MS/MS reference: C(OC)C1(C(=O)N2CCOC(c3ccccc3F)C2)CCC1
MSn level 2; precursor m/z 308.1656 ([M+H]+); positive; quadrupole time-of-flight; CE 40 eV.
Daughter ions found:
<moz>65.039 67.054 69.070 70.029 95.049 99.081 109.045 123.061 147.060 162.071 164.087 182.097 248.143</moz>
<h>0.11 1.00 0.04 0.08 0.16 0.40 0.10 0.03 0.04 0.03 0.03 0.07 0.03</h>
<annotation>"C5H5+" "C5H7+" "C5H9+" "C3H4NO+" "C6H7O+" "C6H11O+" "C7H6F+" "C8H8F+" "C10H8F+" "C10H9FN+" "C10H11FN+" "" "C15H19FNO+"</annotation>
CCS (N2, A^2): 168.6
